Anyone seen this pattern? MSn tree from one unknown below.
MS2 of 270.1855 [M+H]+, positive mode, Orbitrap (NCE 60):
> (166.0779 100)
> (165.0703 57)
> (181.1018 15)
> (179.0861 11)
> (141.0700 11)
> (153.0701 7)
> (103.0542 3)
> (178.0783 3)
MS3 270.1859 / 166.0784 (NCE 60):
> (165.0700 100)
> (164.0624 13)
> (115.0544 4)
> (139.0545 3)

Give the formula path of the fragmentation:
C18H24NO+, minus C5H14NO gives C13H10+
Anyone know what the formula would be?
C18H23NO
How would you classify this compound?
Benzenoids > Benzene and substituted derivatives > Diphenylmethanes
Top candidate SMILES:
c1(C(OCCN(C)C)c2ccccc2)ccccc1C
Best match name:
Lopac-O-3752
